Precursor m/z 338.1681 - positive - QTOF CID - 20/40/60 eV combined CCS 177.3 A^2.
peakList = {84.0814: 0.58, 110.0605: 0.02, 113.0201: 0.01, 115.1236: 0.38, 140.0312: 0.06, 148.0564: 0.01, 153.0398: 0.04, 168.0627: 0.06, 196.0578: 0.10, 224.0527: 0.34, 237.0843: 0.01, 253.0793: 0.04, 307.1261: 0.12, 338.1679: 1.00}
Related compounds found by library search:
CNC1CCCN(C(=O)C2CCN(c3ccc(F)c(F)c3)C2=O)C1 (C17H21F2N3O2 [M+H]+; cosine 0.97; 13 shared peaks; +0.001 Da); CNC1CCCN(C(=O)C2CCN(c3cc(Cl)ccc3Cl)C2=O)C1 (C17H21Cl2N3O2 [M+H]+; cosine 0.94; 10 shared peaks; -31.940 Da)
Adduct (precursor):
[M+H]+
Monoisotopic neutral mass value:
337.1602
Give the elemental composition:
C17H21F2N3O2
What's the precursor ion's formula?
C17H22F2N3O2+
Neutral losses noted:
CH5N (methylamine) to 307.1261
Suggested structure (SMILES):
CNC1CCCN(C(=O)C2CCN(c3cc(F)cc(F)c3)C2=O)C1
Identified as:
1-(3,5-difluorophenyl)-3-[3-(methylamino)piperidine-1-carbonyl]pyrrolidin-2-one
